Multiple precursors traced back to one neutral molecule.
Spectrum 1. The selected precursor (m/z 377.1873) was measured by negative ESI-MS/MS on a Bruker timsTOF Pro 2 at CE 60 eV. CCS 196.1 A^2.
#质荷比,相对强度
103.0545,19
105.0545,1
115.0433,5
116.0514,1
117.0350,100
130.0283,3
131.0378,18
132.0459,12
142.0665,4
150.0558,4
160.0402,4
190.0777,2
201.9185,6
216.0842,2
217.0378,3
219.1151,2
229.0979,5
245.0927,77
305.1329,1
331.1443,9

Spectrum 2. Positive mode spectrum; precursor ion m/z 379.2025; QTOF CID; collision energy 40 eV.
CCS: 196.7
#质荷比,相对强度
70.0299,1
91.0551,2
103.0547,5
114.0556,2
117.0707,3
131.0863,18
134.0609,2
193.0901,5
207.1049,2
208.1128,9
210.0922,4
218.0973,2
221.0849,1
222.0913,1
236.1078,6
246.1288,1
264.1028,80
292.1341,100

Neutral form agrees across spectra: 378.1946 from 377.1873 as [M-H]-; 378.1952 from 379.2025 as [M+H]+.
- Assigned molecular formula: C23H26N2O3
- What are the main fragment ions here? from the [M-H]- precursor, 245.0927 C13H13N2O3-, 132.0459 C8H6NO-, 131.0378 C8H5NO-, 117.0350 C8H5O-, 103.0545 C8H7-
- Which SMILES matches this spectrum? Cc1ccc(C(=O)N2CCOCC2)cc1NC(=O)C1(c2ccccc2)CCC1
